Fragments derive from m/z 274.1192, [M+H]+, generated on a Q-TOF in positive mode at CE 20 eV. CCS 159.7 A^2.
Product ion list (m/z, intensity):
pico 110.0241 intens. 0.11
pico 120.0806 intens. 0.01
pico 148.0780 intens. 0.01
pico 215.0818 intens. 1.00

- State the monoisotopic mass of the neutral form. 273.1113
- Which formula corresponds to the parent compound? C14H15N3O3
- how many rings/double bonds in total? 9
- What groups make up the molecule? amide, benzene ring
- Can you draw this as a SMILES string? CNC(=O)C(NC(=O)c1ncoc1C)c1ccccc1
